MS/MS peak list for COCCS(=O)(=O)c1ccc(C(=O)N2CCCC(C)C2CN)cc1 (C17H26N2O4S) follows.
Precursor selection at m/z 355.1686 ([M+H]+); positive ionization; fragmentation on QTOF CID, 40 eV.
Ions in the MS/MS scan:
#mz|INTENSITY|ion
77.039|2|C6H5+
83.086|3|C6H11+
93.070|4|C7H9+
95.086|34|C7H11+
98.097|2|C6H12N+
105.034|23|C7H5O+
112.113|32|C7H14N+
120.045|2|C7H6NO+
121.029|12|
135.044|2|
184.007|2|C7H6NO3S+
195.012|2|C9H7O3S+
215.132|44|C14H17NO+
227.038|78|C10H11O4S+
280.102|18|C14H18NO3S+
306.117|12|C16H20NO3S+
338.143|100|C17H24NO4S+
355.169|3|C17H27N2O4S+
CCS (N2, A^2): 194.9
